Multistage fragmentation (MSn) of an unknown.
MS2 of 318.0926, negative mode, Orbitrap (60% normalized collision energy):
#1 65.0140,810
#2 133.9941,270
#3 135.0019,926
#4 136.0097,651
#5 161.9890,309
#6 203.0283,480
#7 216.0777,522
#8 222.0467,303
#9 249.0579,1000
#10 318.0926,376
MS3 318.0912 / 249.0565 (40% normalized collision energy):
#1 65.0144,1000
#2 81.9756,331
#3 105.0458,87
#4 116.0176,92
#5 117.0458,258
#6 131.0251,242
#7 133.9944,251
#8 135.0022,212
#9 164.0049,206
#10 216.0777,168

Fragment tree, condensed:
C15H16N3O3S-, minus C4H5O gives C11H11N3O2S-
Q: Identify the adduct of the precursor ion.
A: [M-H]-
Q: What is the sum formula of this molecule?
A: C15H17N3O3S
Q: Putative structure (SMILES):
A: C(#N)c1c(NC(=O)C2CC2)sc(C(=O)N2CCOCC2)c1C
